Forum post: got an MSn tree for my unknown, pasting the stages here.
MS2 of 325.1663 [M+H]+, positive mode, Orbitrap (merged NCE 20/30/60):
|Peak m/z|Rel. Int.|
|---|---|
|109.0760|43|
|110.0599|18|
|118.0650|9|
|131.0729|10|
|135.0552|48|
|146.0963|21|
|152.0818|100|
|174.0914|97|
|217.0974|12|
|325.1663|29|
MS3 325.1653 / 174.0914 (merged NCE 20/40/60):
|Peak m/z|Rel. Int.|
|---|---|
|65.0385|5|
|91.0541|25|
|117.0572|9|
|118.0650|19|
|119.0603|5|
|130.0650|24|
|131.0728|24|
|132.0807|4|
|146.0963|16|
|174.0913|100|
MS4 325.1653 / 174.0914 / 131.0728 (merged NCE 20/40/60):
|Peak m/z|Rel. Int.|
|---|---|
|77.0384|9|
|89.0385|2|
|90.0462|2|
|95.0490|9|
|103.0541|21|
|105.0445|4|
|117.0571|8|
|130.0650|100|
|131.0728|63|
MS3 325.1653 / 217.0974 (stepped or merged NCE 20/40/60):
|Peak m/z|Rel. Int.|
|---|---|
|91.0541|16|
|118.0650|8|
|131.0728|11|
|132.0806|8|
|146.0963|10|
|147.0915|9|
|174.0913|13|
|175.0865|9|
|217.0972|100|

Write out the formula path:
C18H21N4O2+, minus C7H9N3O gives C11H12NO+, minus C2H3O gives C9H9N+
C18H21N4O2+, minus C6H8N2 gives C12H13N2O2+
{"formula": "C18H20N4O2", "smiles": "Cc1ccc(N2CC(NC(=O)Nc3cccc(C)n3)CC2=O)cc1"}
